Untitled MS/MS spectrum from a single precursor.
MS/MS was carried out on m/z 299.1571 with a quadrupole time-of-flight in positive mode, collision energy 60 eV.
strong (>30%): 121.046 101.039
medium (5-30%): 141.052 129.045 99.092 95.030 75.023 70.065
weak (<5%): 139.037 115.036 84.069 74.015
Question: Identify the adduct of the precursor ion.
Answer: [M+H]+
Question: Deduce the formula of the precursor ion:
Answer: C15H21F2N2O2+
Question: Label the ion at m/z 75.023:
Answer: C6H3+
Question: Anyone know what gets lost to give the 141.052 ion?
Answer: C7H14N2O2
Question: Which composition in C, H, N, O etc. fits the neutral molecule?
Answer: C15H20F2N2O2
Question: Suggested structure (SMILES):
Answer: CC(c1ccc(F)cc1F)N1CCN(CCC(=O)O)CC1
